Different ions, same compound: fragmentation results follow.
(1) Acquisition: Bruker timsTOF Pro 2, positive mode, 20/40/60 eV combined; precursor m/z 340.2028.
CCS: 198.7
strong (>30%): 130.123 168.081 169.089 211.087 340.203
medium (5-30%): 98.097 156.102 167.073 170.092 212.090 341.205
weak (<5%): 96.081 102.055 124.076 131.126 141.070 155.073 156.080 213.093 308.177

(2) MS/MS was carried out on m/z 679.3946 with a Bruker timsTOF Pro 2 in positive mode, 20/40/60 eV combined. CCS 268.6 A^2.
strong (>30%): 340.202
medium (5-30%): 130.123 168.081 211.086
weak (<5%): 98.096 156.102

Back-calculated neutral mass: 339.1955 from 340.2028 as [M+H]+, 339.1937 from 679.3946 as [2M+H]+.
{"formula": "C20H25N3O2", "fragments": "from the [M+H]+ precursor, 211.087 C13H11N2O+; 169.089 C12H11N+; 168.081 C12H10N+; 130.123 C7H16NO+; 98.097 C6H12N+", "smiles": "COCC1CCCN(C(=O)NCc2ccc(-c3cccnc3)cc2)C1"}
